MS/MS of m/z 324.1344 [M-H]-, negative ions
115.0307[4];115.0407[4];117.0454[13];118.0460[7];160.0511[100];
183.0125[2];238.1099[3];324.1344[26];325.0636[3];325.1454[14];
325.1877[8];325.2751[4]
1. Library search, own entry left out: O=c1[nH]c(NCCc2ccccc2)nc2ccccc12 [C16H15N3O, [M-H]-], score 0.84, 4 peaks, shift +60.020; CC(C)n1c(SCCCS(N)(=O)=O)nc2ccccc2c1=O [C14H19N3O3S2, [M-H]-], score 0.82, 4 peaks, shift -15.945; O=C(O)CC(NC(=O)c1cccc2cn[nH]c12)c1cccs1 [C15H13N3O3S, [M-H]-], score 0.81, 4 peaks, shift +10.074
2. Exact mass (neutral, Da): 325.1426
3. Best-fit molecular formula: C18H19N3O3
4. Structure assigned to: 2-{[2-(3,4-dimethoxyphenyl)ethyl]amino}-3,4-dihydroquinazolin-4-one
5. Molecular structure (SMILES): COc1ccc(CCNc2nc3ccccc3c(=O)[nH]2)cc1OC
6. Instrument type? Bruker timsTOF Pro 2
7. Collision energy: stepped 20/40/60 eV
8. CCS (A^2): 194.2
